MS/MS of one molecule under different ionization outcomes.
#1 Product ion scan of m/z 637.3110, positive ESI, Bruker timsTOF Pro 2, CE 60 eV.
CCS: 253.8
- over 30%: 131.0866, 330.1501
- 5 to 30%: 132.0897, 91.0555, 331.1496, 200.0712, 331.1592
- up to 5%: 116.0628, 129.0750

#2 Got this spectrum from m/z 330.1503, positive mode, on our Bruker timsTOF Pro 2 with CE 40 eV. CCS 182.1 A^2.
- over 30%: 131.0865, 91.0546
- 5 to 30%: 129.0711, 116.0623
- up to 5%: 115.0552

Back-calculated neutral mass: 307.1609 from 637.3110 as [2M+Na]+; 307.1611 from 330.1503 as [M+Na]+.
Determine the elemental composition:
C17H25NO2S
Can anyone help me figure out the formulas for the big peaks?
from the [M+Na]+ precursor, 131.0865 C10H11+, 116.0623 C9H8+, 91.0546 C7H7+
Top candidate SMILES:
O=S(=O)(CC1CCCCC1)NC(c1ccccc1)C1CC1
